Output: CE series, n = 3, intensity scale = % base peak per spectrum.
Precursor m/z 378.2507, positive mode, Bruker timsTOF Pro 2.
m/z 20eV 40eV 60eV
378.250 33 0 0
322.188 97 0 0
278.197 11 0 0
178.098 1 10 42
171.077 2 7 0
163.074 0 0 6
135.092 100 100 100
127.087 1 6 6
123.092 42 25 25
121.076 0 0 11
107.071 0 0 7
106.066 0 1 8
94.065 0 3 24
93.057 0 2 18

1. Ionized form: [M+H]+
2. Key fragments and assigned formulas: 322.188 C15H24N5O3+; 278.197 C14H24N5O+; 178.098 C9H12N3O+; 135.092 C8H11N2+; 123.092 C7H11N2+; 121.076 C7H9N2+; 94.065 C6H8N+; 93.057 C6H7N+
3. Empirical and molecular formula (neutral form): C19H31N5O3
4. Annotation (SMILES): CN(C)c1ccc(CNC(=O)N2CCCC(NC(=O)OC(C)(C)C)C2)cn1
